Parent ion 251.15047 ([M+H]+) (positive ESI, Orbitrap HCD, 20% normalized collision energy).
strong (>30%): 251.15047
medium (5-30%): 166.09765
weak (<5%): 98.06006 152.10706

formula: C12H18N4O2
smiles: Cc1nnc(N2CCCC(N3CCCC3=O)C2)o1
